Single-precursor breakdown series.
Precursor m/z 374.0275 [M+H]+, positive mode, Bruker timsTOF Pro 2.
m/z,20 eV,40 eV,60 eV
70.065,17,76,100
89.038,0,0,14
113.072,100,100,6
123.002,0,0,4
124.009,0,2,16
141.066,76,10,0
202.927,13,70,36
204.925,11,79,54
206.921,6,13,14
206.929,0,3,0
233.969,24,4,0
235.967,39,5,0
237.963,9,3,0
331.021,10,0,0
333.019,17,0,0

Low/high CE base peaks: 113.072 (C5H9N2O+) / 70.065 (C4H8N+).
FRAGMENTS: 331.021 C13H17BrClN2O+; 233.969 C8H10BrClN+; 202.927 C7H5BrCl+; 141.066 C6H9N2O2+; 124.009 C7H5Cl+; 113.072 C5H9N2O+; 89.038 C7H5+; 70.065 C4H8N+
FORMULA: C14H17BrClN3O2
SMILES: C(N)(=O)N1CCCC1C(=O)N(C)Cc1cc(Br)ccc1Cl
NAME: (2S)-N2-[(5-bromo-2-chlorophenyl)methyl]-N2-methylpyrrolidine-1,2-dicarboxamide
